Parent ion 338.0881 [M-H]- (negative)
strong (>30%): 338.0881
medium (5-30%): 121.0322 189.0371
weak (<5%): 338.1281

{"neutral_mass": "339.0963", "formula": "C16H21NO3S2", "smiles": "CC(C)CS(=O)(=O)NCc1ccc(C(O)c2ccccc2)s1", "instrument": "Orbitrap ID-X", "collision_energy": "20% (normalized)"}
